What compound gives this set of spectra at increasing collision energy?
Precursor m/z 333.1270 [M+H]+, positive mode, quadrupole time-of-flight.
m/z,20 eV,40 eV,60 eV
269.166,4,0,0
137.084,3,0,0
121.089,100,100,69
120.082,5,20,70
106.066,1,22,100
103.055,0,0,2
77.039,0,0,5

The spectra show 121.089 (C8H11N+) as the strongest signal at low energy, with 106.066 (C7H8N+) taking its place at high energy.
Which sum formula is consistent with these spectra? C17H20N2O3S
Give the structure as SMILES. CC(=O)Nc1cc(S(=O)(=O)Nc2ccc(C)cc2C)ccc1C
